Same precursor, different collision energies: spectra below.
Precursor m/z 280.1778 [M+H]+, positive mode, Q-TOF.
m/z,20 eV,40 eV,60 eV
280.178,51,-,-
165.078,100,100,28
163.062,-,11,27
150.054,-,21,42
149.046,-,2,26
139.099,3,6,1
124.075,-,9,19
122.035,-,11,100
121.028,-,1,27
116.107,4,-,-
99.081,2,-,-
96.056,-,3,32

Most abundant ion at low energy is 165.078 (C7H9N4O+); at high energy it is 122.035 (C5H4N3O+).
Chemical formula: C13H21N5O2. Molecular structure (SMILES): COCC1(NC(=O)Nc2cnc(N(C)C)nc2)CCC1. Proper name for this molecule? 1-[2-(dimethylamino)pyrimidin-5-yl]-3-[1-(methoxymethyl)cyclobutyl]urea.
